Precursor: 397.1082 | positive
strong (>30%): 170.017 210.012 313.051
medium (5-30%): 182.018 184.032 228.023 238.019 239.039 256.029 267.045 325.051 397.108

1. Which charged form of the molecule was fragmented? [M+H]+
2. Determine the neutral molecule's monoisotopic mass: 396.1001
3. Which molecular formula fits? C17H18ClFN4O4
4. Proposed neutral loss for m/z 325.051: C4H8O
5. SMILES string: Cc1c(C(=O)N(CC(=O)O)C2CCOCC2)nnn1-c1ccc(F)c(Cl)c1
6. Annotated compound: 2-{1-[1-(3-chloro-4-fluorophenyl)-5-methyl-1H-1,2,3-triazol-4-yl]-N-(oxan-4-yl)formamido}acetic acid
7. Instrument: Bruker timsTOF Pro 2
8. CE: stepped 20/40/60 eV
9. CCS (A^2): 193.5
